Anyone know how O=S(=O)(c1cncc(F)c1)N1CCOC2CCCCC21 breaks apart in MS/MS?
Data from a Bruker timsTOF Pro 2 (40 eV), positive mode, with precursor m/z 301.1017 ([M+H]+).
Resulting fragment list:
<peaks>
69.0705|0.06;
71.0287|0.03;
72.0445|0.09;
79.0544|0.03;
81.0702|0.07;
86.0400|0.05;
96.0244|0.03;
96.0803|0.02;
97.0321|0.15;
98.0401|0.37;
110.0962|0.04;
112.1120|0.06;
113.0272|0.03;
114.0349|0.15;
138.0913|0.04;
140.1073|1.00;
162.0023|0.09;
203.0283|0.04
</peaks>
